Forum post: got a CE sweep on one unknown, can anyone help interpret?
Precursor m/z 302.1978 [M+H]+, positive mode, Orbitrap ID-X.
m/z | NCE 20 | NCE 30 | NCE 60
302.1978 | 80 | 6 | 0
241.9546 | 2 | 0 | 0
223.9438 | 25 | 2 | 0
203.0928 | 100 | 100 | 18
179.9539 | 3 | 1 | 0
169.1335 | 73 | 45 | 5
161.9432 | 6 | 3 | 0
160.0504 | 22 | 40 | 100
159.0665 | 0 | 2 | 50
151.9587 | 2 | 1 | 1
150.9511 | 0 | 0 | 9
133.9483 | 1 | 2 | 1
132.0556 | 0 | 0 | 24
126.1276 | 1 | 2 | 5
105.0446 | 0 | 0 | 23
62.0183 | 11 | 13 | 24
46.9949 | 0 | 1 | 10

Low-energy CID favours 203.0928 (C10H11N4O+), whereas high-energy CID favours 160.0504 (C8H6N3O+).
Determine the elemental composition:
C16H23N5O
Compound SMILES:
Nc1nn2ccccc2c1C(=O)NCCN1CCCC(C)C1
